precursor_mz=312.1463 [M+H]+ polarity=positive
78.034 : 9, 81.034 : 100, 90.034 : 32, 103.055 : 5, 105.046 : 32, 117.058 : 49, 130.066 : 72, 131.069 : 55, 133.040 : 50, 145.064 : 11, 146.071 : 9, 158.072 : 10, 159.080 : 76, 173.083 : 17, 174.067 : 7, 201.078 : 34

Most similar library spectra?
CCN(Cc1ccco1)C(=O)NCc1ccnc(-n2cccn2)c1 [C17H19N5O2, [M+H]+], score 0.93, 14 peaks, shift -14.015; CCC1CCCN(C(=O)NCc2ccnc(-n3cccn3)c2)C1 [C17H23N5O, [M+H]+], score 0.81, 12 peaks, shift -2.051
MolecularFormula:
C16H17N5O2
Determine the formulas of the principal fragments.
201.078 C10H9N4O+; 173.083 C9H9N4+; 158.072 C9H8N3+; 133.040 C7H5N2O+; 105.046 C6H5N2+; 90.034 C6H4N+; 81.034 C5H5O+; 78.034 C5H4N+
Functional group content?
urea, pyridine, furan, pyrazole
Translate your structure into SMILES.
CN(Cc1ccco1)C(=O)NCc1ccnc(-n2cccn2)c1
Which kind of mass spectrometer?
Bruker timsTOF Pro 2
Which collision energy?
60 eV
CCS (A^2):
173.0
